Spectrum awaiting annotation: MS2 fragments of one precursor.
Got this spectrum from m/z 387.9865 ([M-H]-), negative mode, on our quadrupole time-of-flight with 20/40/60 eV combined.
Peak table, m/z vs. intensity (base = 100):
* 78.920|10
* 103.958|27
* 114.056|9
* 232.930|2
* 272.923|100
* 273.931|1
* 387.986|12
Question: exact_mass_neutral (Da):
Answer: 388.9933
Question: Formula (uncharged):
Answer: C14H16BrNO5S
Question: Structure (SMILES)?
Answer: O=C(O)C1CCCN1C(=O)CS(=O)(=O)Cc1cccc(Br)c1
